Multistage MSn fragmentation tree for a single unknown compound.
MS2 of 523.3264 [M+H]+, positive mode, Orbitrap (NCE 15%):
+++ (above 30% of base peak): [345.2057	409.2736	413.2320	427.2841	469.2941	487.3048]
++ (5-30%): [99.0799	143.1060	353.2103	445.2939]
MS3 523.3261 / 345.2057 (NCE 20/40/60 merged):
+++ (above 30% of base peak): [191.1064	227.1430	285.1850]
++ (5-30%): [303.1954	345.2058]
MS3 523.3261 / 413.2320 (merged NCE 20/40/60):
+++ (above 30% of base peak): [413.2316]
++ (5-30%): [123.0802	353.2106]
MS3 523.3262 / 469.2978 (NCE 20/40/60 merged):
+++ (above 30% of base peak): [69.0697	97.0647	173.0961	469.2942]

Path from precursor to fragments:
C29H47O8+, minus C8H18O4 gives C21H29O4+
C29H47O8+, minus C4H14O3 gives C25H33O5+
C29H47O8+, minus H6O3 gives C29H41O5+
{"formula": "C29H46O8", "smiles": "CC(=O)OC1CC2C(=O)C=C3C(CCC4(C)C(C(C)(O)C(O)CCC(C)(C)O)CCC34O)C2(C)CC1O", "name": "3-O-Acetyl-20-hydroxyecdysone", "main_family": "Asteraceae"}
